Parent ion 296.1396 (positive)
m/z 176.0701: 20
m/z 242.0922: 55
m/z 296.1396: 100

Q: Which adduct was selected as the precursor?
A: [M+H-H2O]+
Q: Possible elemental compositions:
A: C8H21FN7O3P (+0.4 ppm), C17H19N3O3 (+0.8 ppm), C14H23ClF3NO (+2.8 ppm), C15H24NO4P (-4.5 ppm), C12H19F4N3O2 (+4.9 ppm); 17 CHNOPSFCl formulas within 5 ppm
Q: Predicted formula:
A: C17H19N3O3
Q: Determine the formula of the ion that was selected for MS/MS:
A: C17H18N3O2+
Q: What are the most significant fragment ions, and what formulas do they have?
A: 242.0922 C13H12N3O2+; 176.0701 C10H10NO2+
Q: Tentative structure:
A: O=C(NCC(O)c1ccccn1)c1ccnc(OCC2CC2)c1
Q: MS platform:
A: Orbitrap ID-X
Q: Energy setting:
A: NCE 20
